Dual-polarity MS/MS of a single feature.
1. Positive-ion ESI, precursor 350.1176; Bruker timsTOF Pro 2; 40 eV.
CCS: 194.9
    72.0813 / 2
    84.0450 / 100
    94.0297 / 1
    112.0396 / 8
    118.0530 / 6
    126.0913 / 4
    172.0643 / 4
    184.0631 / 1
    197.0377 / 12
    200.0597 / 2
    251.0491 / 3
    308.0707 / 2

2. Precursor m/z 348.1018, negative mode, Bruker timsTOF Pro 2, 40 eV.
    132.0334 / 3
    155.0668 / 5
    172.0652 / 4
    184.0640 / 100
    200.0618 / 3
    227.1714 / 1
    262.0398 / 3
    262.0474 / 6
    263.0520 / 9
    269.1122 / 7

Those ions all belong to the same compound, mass 349.1103 from 350.1176 as [M+H]+; 349.1091 from 348.1018 as [M-H]-.
FORMULA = C16H19N3O4S
FRAGMENTS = from the [M-H]- precursor, 263.0520 C12H11N2O3S-; 132.0334 C7H4N2O-
NAME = 4-[3-(4-methanesulfonylphenyl)-1,2,4-oxadiazol-5-yl]-1-(propan-2-yl)pyrrolidin-2-one
SMILES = CC(C)N1CC(c2nc(-c3ccc(S(C)(=O)=O)cc3)no2)CC1=O
